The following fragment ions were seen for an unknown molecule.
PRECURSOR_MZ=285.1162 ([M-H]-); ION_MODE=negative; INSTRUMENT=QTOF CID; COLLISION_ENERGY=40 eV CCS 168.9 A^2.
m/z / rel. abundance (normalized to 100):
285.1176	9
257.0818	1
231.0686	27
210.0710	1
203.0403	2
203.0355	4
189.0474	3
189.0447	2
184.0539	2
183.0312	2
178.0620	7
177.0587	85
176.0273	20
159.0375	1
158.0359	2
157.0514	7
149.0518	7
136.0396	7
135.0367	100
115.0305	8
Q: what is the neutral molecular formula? C15H15FN4O
Assigned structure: c1(F)cc(NC(=O)C2CC=CCC2)ccc1-n1cncn1
